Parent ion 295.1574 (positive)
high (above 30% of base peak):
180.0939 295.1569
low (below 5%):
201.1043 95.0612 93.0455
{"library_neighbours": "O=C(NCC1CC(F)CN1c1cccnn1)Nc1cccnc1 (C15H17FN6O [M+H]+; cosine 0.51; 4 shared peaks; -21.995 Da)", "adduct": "[M+H]+", "formula": "C14H19FN4O2", "fragments": "180.0939 C9H11FN3+", "smiles": "O=C(C1CC(F)CN1Cc1cncnc1)N1CCOCC1", "name": "4-[(2S,4R)-4-fluoro-1-[(pyrimidin-5-yl)methyl]pyrrolidine-2-carbonyl]morpholine", "instrument": "Bruker timsTOF Pro 2", "collision_energy": "20 eV", "ccs": "164.1"}
